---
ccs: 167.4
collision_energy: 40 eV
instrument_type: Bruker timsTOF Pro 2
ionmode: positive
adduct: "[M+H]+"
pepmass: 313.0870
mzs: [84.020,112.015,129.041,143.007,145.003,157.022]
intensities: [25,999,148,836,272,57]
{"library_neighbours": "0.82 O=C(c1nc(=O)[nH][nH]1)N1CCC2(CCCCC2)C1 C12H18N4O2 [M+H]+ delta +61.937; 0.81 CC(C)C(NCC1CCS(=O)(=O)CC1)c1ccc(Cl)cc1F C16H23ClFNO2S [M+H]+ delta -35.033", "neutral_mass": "312.0789", "formula": "C13H14ClFN4O2", "precursor_ion": "C13H15ClFN4O2+", "smiles": "CC(C)(CNC(=O)c1nc(=O)[nH][nH]1)c1c(F)cccc1Cl"}
